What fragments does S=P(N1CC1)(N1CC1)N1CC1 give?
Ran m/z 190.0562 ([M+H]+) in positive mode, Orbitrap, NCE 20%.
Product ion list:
intense (30-100%): m/z 147.0136
moderate (5-30%): m/z 62.9450	103.9714
faint (0-5%): m/z 44.0493	59.9994	105.9871	190.0558
